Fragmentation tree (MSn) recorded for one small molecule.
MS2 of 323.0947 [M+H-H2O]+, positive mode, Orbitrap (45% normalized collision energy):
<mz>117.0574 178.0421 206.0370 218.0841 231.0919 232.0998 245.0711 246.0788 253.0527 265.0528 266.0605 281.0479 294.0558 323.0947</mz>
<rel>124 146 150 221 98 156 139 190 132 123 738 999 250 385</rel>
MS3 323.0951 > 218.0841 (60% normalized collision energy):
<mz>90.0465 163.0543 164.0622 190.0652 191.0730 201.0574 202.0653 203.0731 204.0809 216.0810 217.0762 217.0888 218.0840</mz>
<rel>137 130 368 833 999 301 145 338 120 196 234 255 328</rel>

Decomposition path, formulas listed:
C19H16ClN2O+ -(C4H6ClO)-> C15H10N2+
FORMULA: C19H17ClN2O2
SMILES: CCCN1C(=O)C(O)(c2c[nH]c3ccccc23)c2cc(Cl)ccc21
